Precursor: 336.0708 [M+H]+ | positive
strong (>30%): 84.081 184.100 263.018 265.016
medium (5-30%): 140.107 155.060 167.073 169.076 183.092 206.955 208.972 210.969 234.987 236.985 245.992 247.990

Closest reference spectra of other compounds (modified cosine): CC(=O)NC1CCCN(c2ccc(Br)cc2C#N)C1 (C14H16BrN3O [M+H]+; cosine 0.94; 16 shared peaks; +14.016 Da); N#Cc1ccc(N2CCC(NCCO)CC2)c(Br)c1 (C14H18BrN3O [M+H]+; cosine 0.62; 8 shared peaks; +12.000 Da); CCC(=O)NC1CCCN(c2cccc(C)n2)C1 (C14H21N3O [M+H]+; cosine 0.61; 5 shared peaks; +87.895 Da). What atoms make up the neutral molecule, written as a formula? C15H18BrN3O. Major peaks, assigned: 263.018 C12H12BrN2+; 184.100 C12H12N2+; 167.073 C12H9N+; 140.107 C8H14NO+; 84.081 C5H10N+. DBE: 8. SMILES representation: CCC(=O)NC1CCCN(c2ccc(Br)cc2C#N)C1. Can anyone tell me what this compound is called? N-[1-(4-bromo-2-cyanophenyl)piperidin-3-yl]propanamide. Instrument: Bruker timsTOF Pro 2. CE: 40 eV. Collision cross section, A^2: 169.4.
